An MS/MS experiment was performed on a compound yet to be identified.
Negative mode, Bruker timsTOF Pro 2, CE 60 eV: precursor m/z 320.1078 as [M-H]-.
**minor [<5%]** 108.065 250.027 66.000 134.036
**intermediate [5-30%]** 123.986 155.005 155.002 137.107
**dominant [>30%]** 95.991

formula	C15H19N3O3S
smiles	c1cc(C(=O)OC)sc1NC(=O)c1ccn(C(CC)CC)n1
name	methyl 5-[1-(pentan-3-yl)-1H-pyrazole-3-amido]thiophene-2-carboxylate
